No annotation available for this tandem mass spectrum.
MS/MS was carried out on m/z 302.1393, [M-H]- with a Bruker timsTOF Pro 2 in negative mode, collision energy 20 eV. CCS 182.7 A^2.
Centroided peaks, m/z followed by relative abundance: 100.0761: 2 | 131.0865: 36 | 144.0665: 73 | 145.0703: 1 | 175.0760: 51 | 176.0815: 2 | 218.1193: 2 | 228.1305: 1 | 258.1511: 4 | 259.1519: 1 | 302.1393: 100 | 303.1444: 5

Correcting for [M-H]-, the parent compound comes out at 302.1393 + 1.0073 = 303.1466 Da.
Searched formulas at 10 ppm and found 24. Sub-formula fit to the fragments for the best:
C17H21NO4 -1.6 ppm, 94%
C11H22N5O3P +1.8 ppm, 95%
C10H21N7O2S -3.9 ppm, 97%
Equal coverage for C17H21NO4 and C10H21N7O2S in the MS/MS; the formula we report is C17H21NO4 (-1.6 ppm, RDBE 8).
Top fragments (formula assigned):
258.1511 C16H20NO2-, loss of carbon dioxide (CO2)
175.0760 C11H11O2-, loss of C6H9NO2
144.0665 C6H10NO3-, loss of C11H10O
131.0865 C10H11-, loss of C7H9NO4
Substructures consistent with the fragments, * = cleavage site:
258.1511 *CC1CN(C(=O)C2CCCc3ccccc32)CCO1
144.0665 *N1CCOC(CC(=O)O)C1
131.0865 *C1CCCc2ccccc21
We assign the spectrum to 2-[4-(1,2,3,4-tetrahydronaphthalene-1-carbonyl)morpholin-2-yl]acetic acid, formula C17H21NO4, SMILES O=C(O)CC1CN(C(=O)C2CCCc3ccccc32)CCO1.
